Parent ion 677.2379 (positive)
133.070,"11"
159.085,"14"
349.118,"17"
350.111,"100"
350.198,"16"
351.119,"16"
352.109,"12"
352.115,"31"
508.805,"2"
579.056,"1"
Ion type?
[2M+Na]+
What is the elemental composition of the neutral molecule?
C16H22ClNO4
Peak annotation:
350.111 C16H22ClNNaO4+
MS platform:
Bruker timsTOF Pro 2
CE:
60 eV
CCS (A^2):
264.0
